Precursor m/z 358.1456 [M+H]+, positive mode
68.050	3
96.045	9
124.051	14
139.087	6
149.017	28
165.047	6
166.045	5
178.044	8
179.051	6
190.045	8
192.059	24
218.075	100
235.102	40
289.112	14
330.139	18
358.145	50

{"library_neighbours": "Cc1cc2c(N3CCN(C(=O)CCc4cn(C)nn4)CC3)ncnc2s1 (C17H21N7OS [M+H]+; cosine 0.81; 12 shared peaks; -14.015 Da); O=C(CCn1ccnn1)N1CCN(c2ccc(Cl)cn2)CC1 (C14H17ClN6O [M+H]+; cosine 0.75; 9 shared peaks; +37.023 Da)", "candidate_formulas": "C16H19N7OS (+3.2 ppm), C13H17F2N7O3 (+6.2 ppm), C18H20ClN5O (+7.5 ppm), C18H28ClNS2 (+8.8 ppm); 70 CHNOPSFCl formulas within 10 ppm", "formula": "C16H19N7OS", "fragments": "235.102 C11H15N4S+, 218.075 C11H12N3S+, 192.059 C9H10N3S+, 149.017 C7H5N2S+, 124.051 C5H6N3O+", "smiles": "Cc1cc2c(N3CCN(C(=O)Cc4cnnn4C)CC3)ncnc2s1", "instrument": "Bruker timsTOF Pro 2", "collision_energy": "stepped 20/40/60 eV", "ccs": "172.8"}
